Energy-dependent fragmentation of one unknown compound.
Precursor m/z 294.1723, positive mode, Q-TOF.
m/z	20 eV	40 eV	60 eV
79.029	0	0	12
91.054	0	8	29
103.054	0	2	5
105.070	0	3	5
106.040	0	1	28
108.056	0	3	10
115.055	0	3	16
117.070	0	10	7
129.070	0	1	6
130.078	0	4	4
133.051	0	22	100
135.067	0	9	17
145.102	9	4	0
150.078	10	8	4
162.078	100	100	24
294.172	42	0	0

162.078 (C7H8N5+) is most intense at low collision energy but is overtaken by 133.051 (C6H5N4+) at high collision energy.
- What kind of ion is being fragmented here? [M+H]+
- Top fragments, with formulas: 162.078 C7H8N5+; 135.067 C6H7N4+; 133.051 C6H5N4+; 115.055 C9H7+; 91.054 C7H7+
- Best-fit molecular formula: C17H19N5
- Structure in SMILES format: Cn1cnc2c(NCCC3(c4ccccc4)CC3)ncnc21
- What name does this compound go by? 9-methyl-N-[2-(1-phenylcyclopropyl)ethyl]-9H-purin-6-amine
